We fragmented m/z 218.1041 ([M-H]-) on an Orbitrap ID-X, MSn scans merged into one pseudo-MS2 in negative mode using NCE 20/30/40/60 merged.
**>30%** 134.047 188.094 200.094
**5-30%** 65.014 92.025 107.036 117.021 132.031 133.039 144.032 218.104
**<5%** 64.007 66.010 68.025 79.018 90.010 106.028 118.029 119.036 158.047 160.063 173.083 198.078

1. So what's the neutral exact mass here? 219.1120
2. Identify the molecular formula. C10H13N5O
3. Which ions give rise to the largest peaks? 200.094 C10H10N5-, 188.094 C9H10N5-, 134.047 C5H4N5-
4. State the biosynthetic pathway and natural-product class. Alkaloids / Pseudoalkaloids / Purine alkaloids
5. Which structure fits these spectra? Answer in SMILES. N(CC=C(C)CO)c1ncnc2nc[nH]c12
6. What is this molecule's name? trans-Zeatin
7. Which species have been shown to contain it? Zea mays, Solanum lycopersicum and others
